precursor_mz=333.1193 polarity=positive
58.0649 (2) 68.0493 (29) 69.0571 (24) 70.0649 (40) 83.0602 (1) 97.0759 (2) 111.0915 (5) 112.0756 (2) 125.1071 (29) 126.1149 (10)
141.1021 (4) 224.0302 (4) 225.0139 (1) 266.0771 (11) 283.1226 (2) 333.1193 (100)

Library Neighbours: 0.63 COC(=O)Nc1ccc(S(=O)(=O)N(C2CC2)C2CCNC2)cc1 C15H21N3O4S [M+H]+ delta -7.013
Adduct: [M+H]+
Formula: C13H18F2N4O2S
Fragments: 126.1149 C7H14N2+; 125.1071 C7H13N2+; 70.0649 C4H8N+; 69.0571 C4H7N+; 68.0493 C4H6N+
Diagnostic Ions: 70.0649 = pyrrolinium (proline/pyrrolidine immonium)
Groups: secondary amine; sulfonamide; pyrrolidine; pyrazole
Smiles: O=S(=O)(c1ccn(C2CC2(F)F)n1)N(C1CC1)C1CCNC1
Instrument: Orbitrap ID-X
Collision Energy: NCE 20%
